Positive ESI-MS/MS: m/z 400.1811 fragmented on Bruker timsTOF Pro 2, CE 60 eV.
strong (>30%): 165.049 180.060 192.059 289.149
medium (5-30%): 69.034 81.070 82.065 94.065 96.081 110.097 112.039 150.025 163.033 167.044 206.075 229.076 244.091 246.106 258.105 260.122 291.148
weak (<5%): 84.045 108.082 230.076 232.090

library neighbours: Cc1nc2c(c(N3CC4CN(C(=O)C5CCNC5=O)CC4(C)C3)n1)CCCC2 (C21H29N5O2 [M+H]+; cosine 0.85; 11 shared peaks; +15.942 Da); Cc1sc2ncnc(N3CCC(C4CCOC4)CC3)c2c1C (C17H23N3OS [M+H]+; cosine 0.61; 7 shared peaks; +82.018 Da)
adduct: [M+H]+
formula: C20H25N5O2S
fragments: 289.149 C15H21N4S+, 246.106 C13H16N3S+, 244.091 C13H14N3S+, 206.075 C10H12N3S+, 192.059 C9H10N3S+, 180.060 C8H10N3S+, 165.049 C8H9N2S+, 110.097 C7H12N+
smiles: CCc1cc2c(N3CC4CN(C(=O)C5CCNC5=O)CC4(C)C3)ncnc2s1
